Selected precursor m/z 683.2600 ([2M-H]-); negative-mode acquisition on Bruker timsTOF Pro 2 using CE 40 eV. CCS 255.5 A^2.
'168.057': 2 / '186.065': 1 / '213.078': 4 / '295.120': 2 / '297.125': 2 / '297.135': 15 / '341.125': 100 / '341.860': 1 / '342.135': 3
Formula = C17H18N4O4
Fragments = 341.125 C17H17N4O4-; 297.135 C16H17N4O2-; 213.078 C11H9N4O-
Name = 3-methoxy-1-{3-[(pyrazin-2-yl)amino]benzoyl}pyrrolidine-3-carboxylic acid
Smiles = COC1(C(=O)O)CCN(C(=O)c2cccc(Nc3cnccn3)c2)C1
